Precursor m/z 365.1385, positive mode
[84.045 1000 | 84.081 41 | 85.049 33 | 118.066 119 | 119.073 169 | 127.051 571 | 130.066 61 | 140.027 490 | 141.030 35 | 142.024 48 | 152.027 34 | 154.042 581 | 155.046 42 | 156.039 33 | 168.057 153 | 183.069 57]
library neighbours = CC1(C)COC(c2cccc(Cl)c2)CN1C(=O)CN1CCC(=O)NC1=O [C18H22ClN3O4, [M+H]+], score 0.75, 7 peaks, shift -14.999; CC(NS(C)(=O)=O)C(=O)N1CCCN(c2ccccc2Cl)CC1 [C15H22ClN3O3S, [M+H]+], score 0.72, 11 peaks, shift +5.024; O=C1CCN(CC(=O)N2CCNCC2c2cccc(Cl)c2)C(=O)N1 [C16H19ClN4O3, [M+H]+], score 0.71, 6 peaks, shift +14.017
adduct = [M+H]+
formula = C17H21ClN4O3
fragments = 154.042 C8H9ClN+, 140.027 C7H7ClN+, 127.051 C5H7N2O2+, 119.073 C8H9N+, 84.045 C4H6NO+
smiles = O=C1CCN(CC(=O)N2CCCN(c3ccccc3Cl)CC2)C(=O)N1
name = 1-{2-[4-(2-chlorophenyl)-1,4-diazepan-1-yl]-2-oxoethyl}-1,3-diazinane-2,4-dione
instrument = Bruker timsTOF Pro 2
collision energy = 60 eV
ccs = 178.7
